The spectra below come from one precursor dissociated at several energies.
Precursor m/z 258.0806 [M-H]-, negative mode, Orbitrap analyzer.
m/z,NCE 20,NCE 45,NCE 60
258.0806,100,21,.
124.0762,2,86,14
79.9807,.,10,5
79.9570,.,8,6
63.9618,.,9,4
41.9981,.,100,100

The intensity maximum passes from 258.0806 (C11H16NO4S-) at low energy to 41.9981 (CNO-) at high energy.
Q: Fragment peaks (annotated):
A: 124.0762 C7H10NO-; 41.9981 CNO-
Q: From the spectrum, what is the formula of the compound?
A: C11H17NO4S
Q: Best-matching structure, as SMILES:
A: O=C(NS(=O)(=O)C1CCOC1)C1CC1C1CC1
